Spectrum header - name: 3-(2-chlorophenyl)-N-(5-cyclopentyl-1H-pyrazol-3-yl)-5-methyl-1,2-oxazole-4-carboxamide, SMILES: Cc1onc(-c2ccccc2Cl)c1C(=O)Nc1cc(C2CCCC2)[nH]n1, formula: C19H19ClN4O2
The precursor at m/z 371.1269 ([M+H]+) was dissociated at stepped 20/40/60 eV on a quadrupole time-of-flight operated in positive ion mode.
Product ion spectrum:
111.0002, 4 C6H4Cl+; 123.0006, 5; 150.0115, 22 C8H5ClN+; 152.1193, 3 C8H14N3+; 178.0066, 100 C9H5ClNO+; 220.0168, 27 C11H7ClNO2+; 371.1279, 10 C19H20ClN4O2+
